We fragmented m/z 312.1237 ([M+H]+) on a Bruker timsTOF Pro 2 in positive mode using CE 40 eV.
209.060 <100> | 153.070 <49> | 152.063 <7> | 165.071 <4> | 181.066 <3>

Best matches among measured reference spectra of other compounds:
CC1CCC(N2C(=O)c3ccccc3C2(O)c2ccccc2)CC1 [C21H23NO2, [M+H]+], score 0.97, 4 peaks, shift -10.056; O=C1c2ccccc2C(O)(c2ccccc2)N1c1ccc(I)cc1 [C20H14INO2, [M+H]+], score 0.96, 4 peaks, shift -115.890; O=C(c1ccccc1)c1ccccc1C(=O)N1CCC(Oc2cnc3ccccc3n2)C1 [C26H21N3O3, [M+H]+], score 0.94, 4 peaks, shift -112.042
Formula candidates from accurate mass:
C11H23ClN3O3P (-0.4 ppm), C18H17NO4 (+2.1 ppm), C13H26ClNOS2 (+6.4 ppm), C19H18FNS (+6.5 ppm), C12H26NO2PS2 (+7.0 ppm); 43 CHNOPSFCl formulas within 10 ppm
Best-fit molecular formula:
C18H17NO4
Formula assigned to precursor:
C18H18NO4+
Rings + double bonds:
11
Any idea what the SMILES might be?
COC(=O)CCNC(=O)c1oc2c(ccc3ccccc32)c1C
